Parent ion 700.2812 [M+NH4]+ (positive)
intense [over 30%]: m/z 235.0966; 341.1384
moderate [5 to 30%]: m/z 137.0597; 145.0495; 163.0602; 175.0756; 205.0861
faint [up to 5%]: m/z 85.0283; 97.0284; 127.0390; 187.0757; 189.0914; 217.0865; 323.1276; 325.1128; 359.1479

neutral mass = 682.2473
formula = C32H42O16
precursor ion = C32H46NO16+
fragments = 341.1384 C20H21O5+; 235.0966 C13H15O4+; 205.0861 C12H13O3+; 175.0756 C11H11O2+; 145.0495 C6H9O4+
rdbe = 12
class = Lignans, neolignans and related compounds > Lignan glycosides
np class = Shikimates and Phenylpropanoids; Lignans; Furofuranoid lignans
smiles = COc1cc(C2OCC3C(c4ccc(OC5OC(CO)C(O)C(O)C5O)c(OC)c4)OCC23)ccc1OC1OC(CO)C(O)C(O)C1O
name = Pinoresinol diglucoside
reported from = Eucommia ulmoides, Sedum sarmentosum, among others
instrument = Orbitrap ID-X
collision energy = 15% (normalized)
